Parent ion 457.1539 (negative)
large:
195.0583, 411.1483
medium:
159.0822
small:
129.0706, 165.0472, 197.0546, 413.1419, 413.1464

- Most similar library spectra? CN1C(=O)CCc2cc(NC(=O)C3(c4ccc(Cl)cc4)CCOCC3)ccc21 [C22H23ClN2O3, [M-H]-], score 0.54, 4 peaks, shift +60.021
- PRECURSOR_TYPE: [M+HCOO]-
- Candidate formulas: C16H30ClF4O3P (-0.1 ppm), C14H18F6N8 (-0.4 ppm), C23H25ClN2O3 (+0.8 ppm), C19H21FN8S (-9.0 ppm); 164 CHNOPSFCl formulas within 10 ppm
- Proposed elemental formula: C23H25ClN2O3
- Major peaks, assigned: 411.1483 C23H24ClN2O3-; 195.0583 C11H12ClO-; 159.0822 C11H11O-
- NEUTRAL_LOSSES: CH2O2 (formic acid from the adduct) to 411.1483
- Structural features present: amide; lactam; benzene ring; aryl chloride
- Propose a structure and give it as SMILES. CN1C(=O)CCc2cc(C(=O)NCC3(c4ccc(Cl)cc4)CCOCC3)ccc21
- Instrument: Bruker timsTOF Pro 2
- CE: stepped 20/40/60 eV
- CCS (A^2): 210.9
